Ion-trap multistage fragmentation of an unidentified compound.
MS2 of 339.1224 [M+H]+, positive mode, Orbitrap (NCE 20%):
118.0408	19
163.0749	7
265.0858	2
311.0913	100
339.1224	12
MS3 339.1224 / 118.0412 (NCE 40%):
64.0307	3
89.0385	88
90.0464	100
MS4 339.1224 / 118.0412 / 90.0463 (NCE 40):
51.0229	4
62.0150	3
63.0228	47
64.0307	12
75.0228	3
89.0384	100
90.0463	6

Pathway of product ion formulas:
C20H19O5+, minus C12H13O4 gives C8H6O+, minus CO gives C7H6+
Formula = C20H18O5
Smiles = CCOC(=O)c1ccc(COc2ccc3c(C)cc(=O)oc3c2)cc1
